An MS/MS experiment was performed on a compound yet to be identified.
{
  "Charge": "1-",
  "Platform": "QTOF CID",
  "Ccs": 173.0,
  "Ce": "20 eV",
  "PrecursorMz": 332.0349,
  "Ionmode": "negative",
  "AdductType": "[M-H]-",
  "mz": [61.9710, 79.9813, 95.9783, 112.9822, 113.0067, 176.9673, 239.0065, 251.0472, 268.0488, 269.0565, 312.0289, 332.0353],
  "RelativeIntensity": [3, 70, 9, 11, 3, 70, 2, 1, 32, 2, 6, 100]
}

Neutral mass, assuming [M-H]-: 332.0349 + 1.0073 = 333.0422 Da.
Of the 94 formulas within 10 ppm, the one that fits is C12H13F2N3O2S2 (+1.4 ppm, RDBE 7).
Fragment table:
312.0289 C12H11FN3O2S2-, loss of hydrogen fluoride (FH)
176.9673 C3H3N3O2S2-, loss of C9H9F2
95.9783 C3N2S-, loss of C9H12F2NO2S
79.9813 H2NO2S-, loss of C12H10F2N2S
Rough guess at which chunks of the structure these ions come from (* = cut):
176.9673 *Nc1ncc(S(N)(=O)=O)s1
95.9783 *Nc1ncc(*)s1
79.9813 *S(N)(=O)=O
Confirmed: CCC(Nc1ncc(S(N)(=O)=O)s1)c1cc(F)ccc1F (C12H13F2N3O2S2).
This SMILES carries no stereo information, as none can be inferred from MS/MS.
